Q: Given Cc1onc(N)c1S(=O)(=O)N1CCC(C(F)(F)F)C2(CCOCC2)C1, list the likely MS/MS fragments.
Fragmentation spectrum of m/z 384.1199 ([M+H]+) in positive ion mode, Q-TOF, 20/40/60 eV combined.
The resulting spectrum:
strong (>30%): 384.1207 [C14H21F3N3O4S+]
medium (5-30%): 161.0025 178.0851 206.1159 [C10H15F3N+]
weak (<5%): 164.0691 [C7H9F3N+] 177.0765 222.1109 [C10H15F3NO+] 366.1101 [C14H19F3N3O3S+]
